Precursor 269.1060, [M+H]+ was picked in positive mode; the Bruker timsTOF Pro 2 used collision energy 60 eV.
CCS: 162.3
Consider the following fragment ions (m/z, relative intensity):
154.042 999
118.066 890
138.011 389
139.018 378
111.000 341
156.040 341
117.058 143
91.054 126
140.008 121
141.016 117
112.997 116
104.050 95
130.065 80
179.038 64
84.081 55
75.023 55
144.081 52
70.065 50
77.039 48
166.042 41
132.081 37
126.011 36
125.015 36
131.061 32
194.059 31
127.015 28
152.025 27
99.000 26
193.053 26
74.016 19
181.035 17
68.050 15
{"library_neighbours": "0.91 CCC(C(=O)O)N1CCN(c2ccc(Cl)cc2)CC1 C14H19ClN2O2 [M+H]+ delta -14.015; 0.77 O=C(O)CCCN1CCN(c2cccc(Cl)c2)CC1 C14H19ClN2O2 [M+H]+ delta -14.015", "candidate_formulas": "C13H17ClN2O2 (+3.2 ppm), C12H17N2O3P (+3.9 ppm), C16H13FN2O (-9.2 ppm), C10H21ClN2O2S (-9.3 ppm); 23 CHNOPSFCl formulas within 10 ppm", "formula": "C13H17ClN2O2", "groups": "carboxylic acid, tertiary amine, aniline nitrogen, benzene ring, piperazine, aryl chloride", "smiles": "CC(C(=O)O)N1CCN(c2ccc(Cl)cc2)CC1"}
